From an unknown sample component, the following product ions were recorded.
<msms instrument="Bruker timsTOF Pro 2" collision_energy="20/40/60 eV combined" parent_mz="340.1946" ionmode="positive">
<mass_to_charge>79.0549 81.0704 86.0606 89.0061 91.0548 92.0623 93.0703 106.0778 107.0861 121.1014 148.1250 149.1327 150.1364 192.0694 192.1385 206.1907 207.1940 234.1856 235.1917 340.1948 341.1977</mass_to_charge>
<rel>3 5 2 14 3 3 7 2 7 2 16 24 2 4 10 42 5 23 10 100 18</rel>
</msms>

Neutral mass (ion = [M+H]+): 340.1946 - 1.0073 = 339.1873 Da.
Accurate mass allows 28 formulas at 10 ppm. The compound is C18H29NO3S (+1.5 ppm, 5 rings plus double bonds).
Consistent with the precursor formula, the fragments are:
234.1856 C15H24NO+, loss of C3H6O2S
206.1907 C14H24N+, loss of C4H6O3S
192.1385 C12H18NO+, loss of C6H12O2S
149.1327 C11H17+, loss of C7H13NO3S
148.1250 C11H16+, loss of C7H14NO3S
93.0703 C7H9+, loss of C11H21NO3S
89.0061 C3H5OS+, loss of C15H25NO2
For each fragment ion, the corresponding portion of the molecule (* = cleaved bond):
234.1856 *C(C)(C)C(=O)NCC1C2CC3CC(C2)CC1C3
192.1385 *C(=O)NCC1C2CC3CC(C2)CC1C3
149.1327 *CC1C2CC3CC(C2)CC1C3
148.1250 *CC1C2CC3CC(C2)CC1C3
Here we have N-[(adamantan-2-yl)methyl]-2-(cyclopropanesulfonyl)-2-methylpropanamide, C18H29NO3S, whose SMILES is CC(C)(C(=O)NCC1C2CC3CC(C2)CC1C3)S(=O)(=O)C1CC1.
